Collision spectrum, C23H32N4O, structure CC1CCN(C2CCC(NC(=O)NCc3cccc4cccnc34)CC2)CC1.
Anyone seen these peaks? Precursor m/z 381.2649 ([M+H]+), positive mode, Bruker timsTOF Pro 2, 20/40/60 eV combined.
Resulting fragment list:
strong (>30%): 223.181 [C13H23N2O+]
medium (5-30%): 100.113 [C6H14N+] 142.066 [C10H8N+] 159.093 [C10H11N2+] 381.266 [C23H33N4O+]
weak (<5%): 81.070 [C6H9+] 185.072 [C11H9N2O+]
Collision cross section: 194.7
